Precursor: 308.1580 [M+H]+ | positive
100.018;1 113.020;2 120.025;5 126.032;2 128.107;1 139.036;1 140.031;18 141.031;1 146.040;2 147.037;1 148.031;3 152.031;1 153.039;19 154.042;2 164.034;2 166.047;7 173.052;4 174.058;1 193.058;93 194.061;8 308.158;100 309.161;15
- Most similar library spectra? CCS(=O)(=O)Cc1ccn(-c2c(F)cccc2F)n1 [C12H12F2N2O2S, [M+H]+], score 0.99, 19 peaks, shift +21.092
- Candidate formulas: C13H20F3N3O2 (-0.1 ppm), C11H17N9O2 (+0.7 ppm), C16H19F2N3O (+3.6 ppm), C11H22FN5O2S (+9.4 ppm), C15H27ClFNS (-9.6 ppm); 22 CHNOPSFCl formulas within 10 ppm
- Molecular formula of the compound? C16H19F2N3O
- Product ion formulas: 193.058 C10H7F2N2+
- Moieties: alcohol, tertiary amine, benzene ring, piperidine, pyrazole, aryl fluoride
- Structure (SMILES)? OCC1CCCN(Cc2ccn(-c3c(F)cccc3F)n2)C1
- Instrument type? Bruker timsTOF Pro 2
- Collision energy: 20/40/60 eV combined
- CCS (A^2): 169.5
